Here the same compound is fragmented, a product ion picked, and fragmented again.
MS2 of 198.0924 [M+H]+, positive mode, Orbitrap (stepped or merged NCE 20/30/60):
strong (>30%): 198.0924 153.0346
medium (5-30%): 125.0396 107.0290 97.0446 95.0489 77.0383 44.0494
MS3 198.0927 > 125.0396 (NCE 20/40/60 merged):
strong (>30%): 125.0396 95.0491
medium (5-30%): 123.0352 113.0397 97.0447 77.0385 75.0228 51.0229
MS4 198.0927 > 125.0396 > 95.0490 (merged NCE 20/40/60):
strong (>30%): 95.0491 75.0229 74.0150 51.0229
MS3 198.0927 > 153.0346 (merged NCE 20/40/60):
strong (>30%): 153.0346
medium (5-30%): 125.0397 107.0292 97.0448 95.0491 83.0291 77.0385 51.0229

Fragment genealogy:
C10H13FNO2+ -(C3H7NO)-> C7H6FO+
C10H13FNO2+ -(C2H7N)-> C8H6FO2+
{"formula": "C10H12FNO2", "smiles": "CN(C)Cc1cc(C(=O)O)ccc1F"}
